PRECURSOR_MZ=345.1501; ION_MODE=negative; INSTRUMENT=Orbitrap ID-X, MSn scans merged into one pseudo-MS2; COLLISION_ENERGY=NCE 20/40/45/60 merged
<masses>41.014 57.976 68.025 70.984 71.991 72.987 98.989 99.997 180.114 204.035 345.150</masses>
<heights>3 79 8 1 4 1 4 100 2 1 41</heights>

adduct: [M-H]-
candidate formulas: C16H22N6OS (-0.6 ppm), C10H21F3N6O4 (-0.8 ppm), C21H24F2S (+2.0 ppm); 30 CHNOPSFCl formulas within 5 ppm
formula: C16H22N6OS
groups: tertiary amine; pyrazole; thiazole
smiles: CN(C1CCCCC1)C(c1cnn(C)c1)c1sc2ncnn2c1O
name: 5-[[cyclohexyl(methyl)amino](1-methyl-1H-pyrazol-4-yl)methyl][1,3]thiazolo[3,2-b][1,2,4]triazol-6-ol
